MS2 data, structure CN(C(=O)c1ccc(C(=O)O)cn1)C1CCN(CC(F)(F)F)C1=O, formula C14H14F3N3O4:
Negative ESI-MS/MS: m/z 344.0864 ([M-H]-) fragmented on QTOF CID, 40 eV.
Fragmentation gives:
<pre>
    133.077(999)
    161.072(438)
    183.057(398)
    203.063(682)
    237.072(616)
    240.078(403)
    260.085(660)
    280.090(933)
</pre>
